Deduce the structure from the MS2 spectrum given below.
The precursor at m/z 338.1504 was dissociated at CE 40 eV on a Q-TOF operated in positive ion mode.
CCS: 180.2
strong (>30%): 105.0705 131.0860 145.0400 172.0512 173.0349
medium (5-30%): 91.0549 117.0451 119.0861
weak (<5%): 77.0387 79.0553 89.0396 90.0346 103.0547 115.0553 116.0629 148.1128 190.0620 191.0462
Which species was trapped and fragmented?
[M+H]+
Exact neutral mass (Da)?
337.1426
Main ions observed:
172.0512 C9H6N3O+; 145.0400 C8H5N2O+; 105.0705 C8H9+
Which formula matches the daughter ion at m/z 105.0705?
C8H9+
Key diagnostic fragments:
91.0549 = benzyl/tropylium; 77.0387 = phenyl
Elemental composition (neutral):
C19H19N3O3
How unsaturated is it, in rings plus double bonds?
12
SMILES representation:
Cc1cccc(CC(CO)NC(=O)c2n[nH]c3ccccc3c2=O)c1
Name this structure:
N-[1-hydroxy-3-(3-methylphenyl)propan-2-yl]-4-oxo-1,4-dihydrocinnoline-3-carboxamide
